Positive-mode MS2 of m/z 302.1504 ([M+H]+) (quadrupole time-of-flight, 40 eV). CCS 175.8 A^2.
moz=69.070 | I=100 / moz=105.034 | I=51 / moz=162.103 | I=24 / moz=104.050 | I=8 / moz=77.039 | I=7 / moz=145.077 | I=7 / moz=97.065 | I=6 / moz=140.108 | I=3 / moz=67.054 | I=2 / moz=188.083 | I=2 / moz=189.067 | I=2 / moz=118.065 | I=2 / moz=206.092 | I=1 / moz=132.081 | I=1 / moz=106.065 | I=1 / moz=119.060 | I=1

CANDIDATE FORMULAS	C8H21ClFN7O2 (+0.6 ppm), C16H19N3O3 (+1.6 ppm), C13H23ClF3NO (+3.6 ppm), C10H21F2N3O5 (-6.0 ppm), C14H18F3N3O (+9.7 ppm); 31 CHNOPSFCl formulas within 10 ppm
FORMULA	C16H19N3O3
SMILES	O=C(NCCOc1nnc(-c2ccccc2)o1)C1CCCC1
NAME	N-{2-[(5-phenyl-1,3,4-oxadiazol-2-yl)oxy]ethyl}cyclopentanecarboxamide
